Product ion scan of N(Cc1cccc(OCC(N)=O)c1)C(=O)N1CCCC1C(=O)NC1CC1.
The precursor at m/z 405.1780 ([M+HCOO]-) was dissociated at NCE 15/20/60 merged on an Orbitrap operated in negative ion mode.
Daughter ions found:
mz,intensity,formula
205.0617,100,C10H9N2O3-
359.1723,58,C18H23N4O4-
147.0560,27,C8H7N2O-
153.1032,20,C8H13N2O-
44.9978,17,
41.9981,9,CNO-
148.0400,6,C8H6NO2-
223.0724,3,
